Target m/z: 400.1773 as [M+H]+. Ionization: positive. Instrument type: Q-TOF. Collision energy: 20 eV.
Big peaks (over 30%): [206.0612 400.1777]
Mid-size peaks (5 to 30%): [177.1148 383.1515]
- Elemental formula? C23H21N5O2
- Elemental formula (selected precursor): C23H22N5O2+
- Fragment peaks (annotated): 383.1515 C23H19N4O2+, 206.0612 C14H8NO+, 177.1148 C9H13N4+
- What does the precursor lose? H3N (ammonia) to 383.1515
- Compound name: 3-(1-{2'-cyano-[1,1'-biphenyl]-2-carbonyl}piperidin-3-yl)-1H-pyrazole-4-carboxamide
- Deduced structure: N#Cc1ccccc1-c1ccccc1C(=O)N1CCCC(c2n[nH]cc2C(N)=O)C1
